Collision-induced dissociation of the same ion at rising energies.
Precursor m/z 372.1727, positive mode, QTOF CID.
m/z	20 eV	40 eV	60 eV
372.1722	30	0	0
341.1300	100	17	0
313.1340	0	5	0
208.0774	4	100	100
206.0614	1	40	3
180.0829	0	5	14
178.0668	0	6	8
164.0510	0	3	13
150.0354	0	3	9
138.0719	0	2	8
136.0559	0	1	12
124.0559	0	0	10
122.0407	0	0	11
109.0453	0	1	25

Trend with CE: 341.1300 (C19H18FN2O3+) dominant early, 208.0774 (C11H11FNO2+) dominant late.
adduct: [M+H]+
fragments: 341.1300 C19H18FN2O3+, 208.0774 C11H11FNO2+, 206.0614 C11H9FNO2+, 180.0829 C10H11FNO+, 164.0510 C9H7FNO+, 136.0559 C8H7FN+, 122.0407 C7H5FN+, 109.0453 C7H6F+
formula: C20H22FN3O3
smiles: CNC(=O)c1ccc(C)c(NC(=O)c2ccc(N3CCOCC3)c(F)c2)c1
